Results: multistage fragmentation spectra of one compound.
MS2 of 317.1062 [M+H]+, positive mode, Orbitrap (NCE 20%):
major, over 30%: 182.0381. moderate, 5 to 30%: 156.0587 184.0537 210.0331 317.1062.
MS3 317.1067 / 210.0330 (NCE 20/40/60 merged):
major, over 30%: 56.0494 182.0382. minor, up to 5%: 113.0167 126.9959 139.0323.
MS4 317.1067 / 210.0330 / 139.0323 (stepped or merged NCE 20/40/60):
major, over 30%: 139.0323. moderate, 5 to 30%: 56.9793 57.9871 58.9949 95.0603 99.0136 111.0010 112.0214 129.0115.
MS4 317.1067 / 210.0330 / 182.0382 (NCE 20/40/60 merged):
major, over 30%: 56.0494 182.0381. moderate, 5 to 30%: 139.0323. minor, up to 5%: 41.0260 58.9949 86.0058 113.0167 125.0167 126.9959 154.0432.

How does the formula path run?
C15H17N4O2S+, minus C7H9N gives C8H8N3O2S+, minus C2HNO2 gives C6H7N2S+
C15H17N4O2S+, minus C7H9N gives C8H8N3O2S+, minus CO gives C7H8N3OS+
{"formula": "C15H16N4O2S", "smiles": "Cc1ccccc1NC(=O)N1CCN(c2nccs2)C(=O)C1"}
